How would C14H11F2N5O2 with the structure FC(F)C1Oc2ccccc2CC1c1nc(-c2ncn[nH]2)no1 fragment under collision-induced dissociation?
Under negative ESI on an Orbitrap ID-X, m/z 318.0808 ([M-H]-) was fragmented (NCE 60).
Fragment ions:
S, 30-100% at m/z 108.0317 [C3H2N5-].
M, 5-30% at m/z 66.0097 [C2N3-] 80.0254 107.0239 [C3HN5-].
W, 0-5% at m/z 41.9983.
